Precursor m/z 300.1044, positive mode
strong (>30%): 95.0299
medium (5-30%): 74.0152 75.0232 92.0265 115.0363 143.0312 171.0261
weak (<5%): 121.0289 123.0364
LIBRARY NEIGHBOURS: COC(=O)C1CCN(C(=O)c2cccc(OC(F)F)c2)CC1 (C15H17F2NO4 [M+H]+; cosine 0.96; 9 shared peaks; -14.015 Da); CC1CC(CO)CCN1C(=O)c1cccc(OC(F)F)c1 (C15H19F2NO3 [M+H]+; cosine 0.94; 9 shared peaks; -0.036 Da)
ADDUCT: [M+H]+
NEUTRAL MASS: 299.0969
FORMULA: C14H15F2NO4
SMILES: O=C(O)C1CCN(C(=O)c2cccc(OC(F)F)c2)CC1
INSTRUMENT: Bruker timsTOF Pro 2
COLLISION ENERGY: 60 eV
CCS: 164.8
